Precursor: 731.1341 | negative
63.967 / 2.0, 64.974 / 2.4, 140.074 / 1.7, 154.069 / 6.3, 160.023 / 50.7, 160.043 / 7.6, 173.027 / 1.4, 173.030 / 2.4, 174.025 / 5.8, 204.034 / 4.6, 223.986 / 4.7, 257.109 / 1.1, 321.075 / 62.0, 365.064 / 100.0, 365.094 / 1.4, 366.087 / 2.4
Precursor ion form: [2M-H]-
Empirical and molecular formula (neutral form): C16H18N2O4S2
Output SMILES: O=C(O)CC1CCCN(S(=O)(=O)c2csc(-c3ccccc3)n2)C1
Exam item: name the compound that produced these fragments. 2-{1-[(2-phenyl-1,3-thiazol-4-yl)sulfonyl]piperidin-3-yl}acetic acid
Instrument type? Bruker timsTOF Pro 2
CE: 60 eV
Collision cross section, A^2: 246.1
